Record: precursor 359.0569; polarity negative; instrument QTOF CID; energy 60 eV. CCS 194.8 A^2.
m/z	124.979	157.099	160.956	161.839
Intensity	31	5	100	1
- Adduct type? [M-H]-
- What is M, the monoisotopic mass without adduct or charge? 360.0644
- What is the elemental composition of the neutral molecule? C15H18Cl2N2O4
- Parent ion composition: C15H17Cl2N2O4-
- Interpreted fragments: 160.956 C6H3Cl2O-; 157.099 C7H13N2O2-; 124.979 C6H2ClO-
- Inferred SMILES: CC(C(=O)O)N1CCN(C(=O)COc2ccc(Cl)cc2Cl)CC1
